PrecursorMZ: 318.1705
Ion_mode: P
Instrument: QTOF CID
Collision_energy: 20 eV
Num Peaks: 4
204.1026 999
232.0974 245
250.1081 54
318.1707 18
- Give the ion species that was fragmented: [M+H]+
- Possible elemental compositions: C18H23NO4 (+1.6 ppm), C8H24FN7O3S (-4.1 ppm), C13H24ClN5O2 (+4.3 ppm), C13H21F2N5O2 (-9.8 ppm); 26 CHNOPSFCl formulas within 10 ppm
- Which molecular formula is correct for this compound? C18H23NO4
- Formula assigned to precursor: C18H24NO4+
- Annotated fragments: 250.1081 C13H16NO4+; 232.0974 C13H14NO3+; 204.1026 C12H14NO2+
- What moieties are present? carboxylic acid; amide; benzene ring; pyrrolidine
- Assigned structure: O=C(O)C1CCN(C(=O)C(OC2CCCC2)c2ccccc2)C1
